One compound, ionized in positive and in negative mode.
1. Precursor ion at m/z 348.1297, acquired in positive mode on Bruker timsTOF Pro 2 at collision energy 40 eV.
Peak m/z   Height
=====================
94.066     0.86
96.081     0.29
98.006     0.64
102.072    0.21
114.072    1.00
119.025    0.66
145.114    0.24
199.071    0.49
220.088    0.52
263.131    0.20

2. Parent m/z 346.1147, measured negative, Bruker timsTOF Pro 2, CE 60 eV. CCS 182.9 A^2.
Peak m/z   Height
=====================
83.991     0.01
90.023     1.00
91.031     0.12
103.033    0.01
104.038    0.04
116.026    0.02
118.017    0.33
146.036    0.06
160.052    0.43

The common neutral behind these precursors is 347.1224 from 348.1297 as [M+H]+, 347.1220 from 346.1147 as [M-H]-.
FORMULA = C16H18FN5OS
FRAGMENTS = from the [M-H]- precursor, 160.052 C8H6N3O-; 146.036 C7H4N3O-; 91.031 C5H3N2-
SMILES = CN(CC1CC(F)CN1Cc1nccs1)C(=O)c1c[nH]c(C#N)c1
